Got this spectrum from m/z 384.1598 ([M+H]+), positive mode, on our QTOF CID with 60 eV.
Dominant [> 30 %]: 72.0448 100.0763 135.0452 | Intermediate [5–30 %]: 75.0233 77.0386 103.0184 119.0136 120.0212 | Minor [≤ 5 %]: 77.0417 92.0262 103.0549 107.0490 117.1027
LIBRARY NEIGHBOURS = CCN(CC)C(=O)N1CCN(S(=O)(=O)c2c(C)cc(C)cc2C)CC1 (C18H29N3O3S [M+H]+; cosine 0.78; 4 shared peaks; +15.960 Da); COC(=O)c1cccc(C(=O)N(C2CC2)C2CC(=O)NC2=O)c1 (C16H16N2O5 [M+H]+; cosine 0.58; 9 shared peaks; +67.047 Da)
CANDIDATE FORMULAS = C17H25N3O5S (+2.7 ppm), C20H22ClN5O (+3.2 ppm), C13H25N3O10 (-3.8 ppm), C18H18FN7O2 (+5.0 ppm), C21H25N3S2 (+9.2 ppm); 92 CHNOPSFCl formulas within 10 ppm
FORMULA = C17H25N3O5S
PRECURSOR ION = C17H26N3O5S+
FRAGMENTS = 135.0452 C8H7O2+; 103.0184 C7H3O+; 100.0763 C5H10NO+; 75.0233 C6H3+; 72.0448 C3H6NO+
DIAGNOSTIC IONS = 77.0386 = phenyl
RDBE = 7
SMILES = CCN(CC)C(=O)N1CCN(S(=O)(=O)c2cccc(C(=O)OC)c2)CC1
NAME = methyl 3-{[4-(diethylcarbamoyl)piperazin-1-yl]sulfonyl}benzoate
